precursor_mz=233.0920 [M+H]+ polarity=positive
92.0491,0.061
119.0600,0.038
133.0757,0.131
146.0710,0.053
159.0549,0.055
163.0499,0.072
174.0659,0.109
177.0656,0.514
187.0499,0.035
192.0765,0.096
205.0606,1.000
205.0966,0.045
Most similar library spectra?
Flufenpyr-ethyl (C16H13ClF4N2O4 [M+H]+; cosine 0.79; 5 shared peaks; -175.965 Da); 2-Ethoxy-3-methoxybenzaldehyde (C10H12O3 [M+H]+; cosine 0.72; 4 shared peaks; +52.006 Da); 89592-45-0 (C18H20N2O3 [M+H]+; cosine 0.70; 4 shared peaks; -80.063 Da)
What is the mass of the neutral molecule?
232.0848
Molecular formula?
C12H12N2O3
SMILES:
O=c1c(C)nc2cc(C(=O)O)ccc2n1CC
Instrument:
Orbitrap ID-X
CE:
45% (normalized)
